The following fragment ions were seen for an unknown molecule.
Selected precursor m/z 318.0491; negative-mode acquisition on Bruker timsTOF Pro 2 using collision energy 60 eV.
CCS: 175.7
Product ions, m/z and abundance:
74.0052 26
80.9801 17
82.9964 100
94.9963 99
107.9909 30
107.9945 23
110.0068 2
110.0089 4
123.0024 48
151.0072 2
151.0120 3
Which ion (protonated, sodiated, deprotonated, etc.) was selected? [M-H]-. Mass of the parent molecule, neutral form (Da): 319.0562. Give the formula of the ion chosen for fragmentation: C13H12N5OS2-. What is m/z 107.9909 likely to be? C5H2NS-. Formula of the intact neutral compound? C13H13N5OS2. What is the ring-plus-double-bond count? 10. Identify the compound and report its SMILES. CC(NC(=O)Cn1nnc(-c2cccs2)n1)c1cccs1.
